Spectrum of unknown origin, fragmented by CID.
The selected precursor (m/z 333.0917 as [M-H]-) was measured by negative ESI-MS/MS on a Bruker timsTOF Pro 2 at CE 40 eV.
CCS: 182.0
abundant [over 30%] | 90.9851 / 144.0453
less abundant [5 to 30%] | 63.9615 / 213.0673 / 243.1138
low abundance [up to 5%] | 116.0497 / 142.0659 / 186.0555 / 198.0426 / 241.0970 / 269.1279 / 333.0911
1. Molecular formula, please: C16H18N2O4S
2. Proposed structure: CC1CN(C(=O)c2cccc3ccc(O)nc23)CCS(=O)(=O)C1
